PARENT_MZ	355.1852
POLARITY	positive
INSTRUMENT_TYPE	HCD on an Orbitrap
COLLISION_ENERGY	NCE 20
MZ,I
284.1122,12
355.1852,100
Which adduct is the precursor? [M+H]+. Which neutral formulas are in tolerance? C16H21F3N6 (-0.2 ppm), C18H24F6 (-0.8 ppm), C21H26N2OS (+3.8 ppm), C13H23ClN10 (-4.6 ppm); 25 CHNOPSFCl formulas within 5 ppm. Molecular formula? C16H21F3N6. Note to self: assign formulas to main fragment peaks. 284.1122 C12H13F3N5+. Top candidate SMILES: Cc1cc(N2CCCC(N3CCCC3)C2)n2nc(C(F)(F)F)nc2n1.
